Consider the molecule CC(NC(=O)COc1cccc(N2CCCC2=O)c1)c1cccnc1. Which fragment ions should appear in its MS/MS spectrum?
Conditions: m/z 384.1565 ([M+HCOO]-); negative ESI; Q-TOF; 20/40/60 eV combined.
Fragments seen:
134.0621:4 146.0619:2 148.0768:3 176.0717:69 177.0799:2 201.1043:11 216.0680:4 278.1293:4 280.1454:33 338.1509:100 339.1487:3
Collision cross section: 188.4
